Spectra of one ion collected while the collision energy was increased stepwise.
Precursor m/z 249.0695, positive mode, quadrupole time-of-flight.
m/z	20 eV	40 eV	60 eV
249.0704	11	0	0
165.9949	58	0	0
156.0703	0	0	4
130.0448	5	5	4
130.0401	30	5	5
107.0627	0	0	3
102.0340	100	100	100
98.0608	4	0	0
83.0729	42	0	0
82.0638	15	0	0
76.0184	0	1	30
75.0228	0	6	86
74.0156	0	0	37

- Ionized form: [M+H-H2O]+
- Formula: C12H14N2O3S
- Molecular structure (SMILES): CC1(O)CC(NS(=O)(=O)c2cccc(C#N)c2)C1
